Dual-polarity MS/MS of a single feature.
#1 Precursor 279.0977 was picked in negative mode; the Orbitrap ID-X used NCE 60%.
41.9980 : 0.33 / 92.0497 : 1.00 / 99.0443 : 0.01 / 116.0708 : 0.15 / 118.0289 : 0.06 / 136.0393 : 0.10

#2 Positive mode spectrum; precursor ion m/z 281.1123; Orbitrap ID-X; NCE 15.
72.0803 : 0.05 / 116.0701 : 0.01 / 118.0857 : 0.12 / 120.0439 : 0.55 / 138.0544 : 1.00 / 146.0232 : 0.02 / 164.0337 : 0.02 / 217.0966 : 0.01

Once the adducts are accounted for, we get 280.1050 from 279.0977 as [M-H]-; 280.1050 from 281.1123 as [M+H]+.
1. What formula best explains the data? C13H16N2O5
2. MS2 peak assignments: from the [M-H]- precursor, 136.0393 C7H6NO2-, 118.0289 C7H4NO-, 116.0708 C5H10NO2-, 92.0497 C6H6N-, 41.9980 CNO-
3. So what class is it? Carboxylic acids and derivatives / Amino acids, peptides, and analogues
4. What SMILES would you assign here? c1ccc(NC(=O)NC(C(=O)O)C(C)C)c(C(=O)O)c1
